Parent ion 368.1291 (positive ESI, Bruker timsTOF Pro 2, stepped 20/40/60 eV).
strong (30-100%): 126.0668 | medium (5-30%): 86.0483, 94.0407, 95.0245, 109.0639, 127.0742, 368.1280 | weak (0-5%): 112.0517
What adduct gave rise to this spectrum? [M+H]+
Identify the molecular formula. C16H21N3O5S
Write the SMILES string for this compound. COc1nn(C)cc1NS(=O)(=O)c1c(C)cc(C)c(CC(=O)O)c1C
